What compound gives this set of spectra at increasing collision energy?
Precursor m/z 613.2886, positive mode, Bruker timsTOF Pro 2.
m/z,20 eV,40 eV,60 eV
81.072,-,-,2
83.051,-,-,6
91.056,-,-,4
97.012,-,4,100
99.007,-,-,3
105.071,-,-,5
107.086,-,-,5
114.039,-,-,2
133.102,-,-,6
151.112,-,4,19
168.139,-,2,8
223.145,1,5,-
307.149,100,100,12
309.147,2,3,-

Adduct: [2M+H]+
Fragments: 151.112 C10H15O+; 97.012 C5H5S+
Formula: C16H22N2O2S
Smiles: O=C(NCc1cccs1)NC1C2CCOC2C12CCCC2
